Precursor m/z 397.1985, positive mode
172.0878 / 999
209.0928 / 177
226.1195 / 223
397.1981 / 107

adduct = [M+H]+
candidate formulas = C17H33O8P (-0.2 ppm), C20H24N6O3 (+0.6 ppm), C12H25F5N6O3 (+1.0 ppm), C16H30ClFN4O4 (-6.9 ppm), C15H22F2N10O (-8.6 ppm); 87 CHNOPSFCl formulas within 10 ppm
formula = C20H24N6O3
fragments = 226.1195 C10H16N3O3+, 209.0928 C10H13N2O3+, 172.0878 C10H10N3+
name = 3-{2,4-dioxo-1,3-diazaspiro[4.4]nonan-3-yl}-N-{1-[4-(1H-1,2,4-triazol-1-yl)phenyl]ethyl}propanamide
smiles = CC(NC(=O)CCN1C(=O)NC2(CCCC2)C1=O)c1ccc(-n2cncn2)cc1
instrument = Bruker timsTOF Pro 2
collision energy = 20 eV
ccs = 187.4
